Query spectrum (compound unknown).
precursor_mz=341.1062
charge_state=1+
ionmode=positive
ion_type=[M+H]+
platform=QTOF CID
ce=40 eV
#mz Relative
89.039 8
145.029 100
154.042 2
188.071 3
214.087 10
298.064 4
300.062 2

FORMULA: C19H17ClN2O2
SMILES: O=C(c1cc2ccccc2o1)N1CCN(c2ccccc2Cl)CC1
NAME: 1-(1-benzofuran-2-carbonyl)-4-(2-chlorophenyl)piperazine
